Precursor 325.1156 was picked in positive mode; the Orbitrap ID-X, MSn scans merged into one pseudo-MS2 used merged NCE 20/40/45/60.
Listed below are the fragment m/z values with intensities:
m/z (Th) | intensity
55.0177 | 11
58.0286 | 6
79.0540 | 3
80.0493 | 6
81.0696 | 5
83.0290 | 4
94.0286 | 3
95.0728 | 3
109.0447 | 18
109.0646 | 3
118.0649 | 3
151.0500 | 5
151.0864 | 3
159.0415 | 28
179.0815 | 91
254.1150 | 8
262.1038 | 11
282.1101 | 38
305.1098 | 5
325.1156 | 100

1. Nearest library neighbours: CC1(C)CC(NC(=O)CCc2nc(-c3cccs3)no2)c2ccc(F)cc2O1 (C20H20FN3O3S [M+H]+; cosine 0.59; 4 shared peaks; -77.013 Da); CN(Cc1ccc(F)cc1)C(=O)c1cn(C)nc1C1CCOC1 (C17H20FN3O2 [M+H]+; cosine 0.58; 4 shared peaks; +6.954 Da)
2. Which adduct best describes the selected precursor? [M+H]+
3. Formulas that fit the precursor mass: C14H12N8O2 (0.0 ppm), C16H15F3N2O2 (-0.7 ppm), C11H21N2O7P (-1.0 ppm); 32 CHNOPSFCl formulas within 5 ppm
4. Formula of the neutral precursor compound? C16H15F3N2O2
5. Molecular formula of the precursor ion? C16H16F3N2O2+
6. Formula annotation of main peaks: 282.1101 C15H15F3NO+, 179.0815 C9H11N2O2+, 159.0415 C8H6F3+
7. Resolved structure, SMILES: O=C1CCCC2=C1C(c1cccc(C(F)(F)F)c1)NC(=O)N2C
